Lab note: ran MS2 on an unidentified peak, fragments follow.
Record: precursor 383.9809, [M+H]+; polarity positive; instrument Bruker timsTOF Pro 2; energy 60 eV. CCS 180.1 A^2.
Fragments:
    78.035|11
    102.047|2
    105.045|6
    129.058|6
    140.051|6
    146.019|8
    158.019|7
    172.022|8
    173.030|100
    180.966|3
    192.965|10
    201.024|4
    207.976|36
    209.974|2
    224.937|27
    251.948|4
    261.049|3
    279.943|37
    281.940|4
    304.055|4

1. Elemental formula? C17H10BrN3OS
2. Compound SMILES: c1(-c2ccccn2)nc2cc(-c3cccc(Br)c3)sc2c(=O)[nH]1
